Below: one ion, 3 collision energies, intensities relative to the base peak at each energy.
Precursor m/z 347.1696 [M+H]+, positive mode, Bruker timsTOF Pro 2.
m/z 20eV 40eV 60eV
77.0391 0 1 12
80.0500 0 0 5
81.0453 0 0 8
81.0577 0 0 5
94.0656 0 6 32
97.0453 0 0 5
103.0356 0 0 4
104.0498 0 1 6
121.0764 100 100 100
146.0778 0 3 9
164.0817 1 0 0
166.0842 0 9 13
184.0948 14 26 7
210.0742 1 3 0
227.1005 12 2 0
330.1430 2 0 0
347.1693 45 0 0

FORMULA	C15H21F3N4O2
SMILES	O=C(NC1CCCc2cn[nH]c21)N1CCCC(O)(C(F)(F)F)CC1
